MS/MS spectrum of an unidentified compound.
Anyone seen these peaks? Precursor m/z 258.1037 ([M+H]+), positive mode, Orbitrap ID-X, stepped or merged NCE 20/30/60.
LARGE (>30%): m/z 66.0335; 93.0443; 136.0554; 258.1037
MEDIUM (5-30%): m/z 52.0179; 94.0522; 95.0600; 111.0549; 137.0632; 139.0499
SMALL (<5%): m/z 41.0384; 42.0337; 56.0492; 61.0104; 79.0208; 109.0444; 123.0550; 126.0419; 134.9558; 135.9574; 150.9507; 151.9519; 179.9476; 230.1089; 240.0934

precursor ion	C14H13FN3O+
fragments	137.0632 C8H8FN+, 136.0554 C8H7FN+, 95.0600 C5H7N2+, 94.0522 C5H6N2+, 93.0443 C5H5N2+, 52.0179 C3H2N+
formula	C14H12FN3O
smiles	Cc1cc(C(=O)N2CCc3cc(F)ccc32)ncn1
